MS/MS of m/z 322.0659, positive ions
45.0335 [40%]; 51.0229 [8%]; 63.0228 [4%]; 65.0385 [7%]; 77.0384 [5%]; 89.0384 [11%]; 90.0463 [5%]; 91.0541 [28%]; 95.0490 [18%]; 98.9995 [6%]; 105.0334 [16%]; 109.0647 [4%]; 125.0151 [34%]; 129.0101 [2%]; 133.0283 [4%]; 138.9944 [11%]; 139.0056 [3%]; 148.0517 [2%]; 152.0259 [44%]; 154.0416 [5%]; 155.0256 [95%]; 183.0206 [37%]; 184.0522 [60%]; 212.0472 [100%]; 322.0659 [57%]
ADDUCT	[M+H]+
NEUTRAL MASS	321.0590
FORMULA	C16H16ClNO2S
FRAGMENTS	212.0472 C10H11ClNO2+; 184.0522 C9H11ClNO+; 155.0256 C8H8ClO+
DIAGNOSTIC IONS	125.0151 = chlorobenzyl; 91.0541 = benzyl/tropylium
CLASS	Amino acids, peptides, and analogues
GROUPS	ester; methoxy; tertiary amine; benzene ring; thiophene; aryl chloride
SMILES	COC(=O)C(c1ccccc1Cl)N1CCc2sccc2C1
NAME	clopidogrel
INSTRUMENT	Orbitrap ID-X, MSn scans merged into one pseudo-MS2
COLLISION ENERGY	stepped or merged NCE 15/20/30/40/60
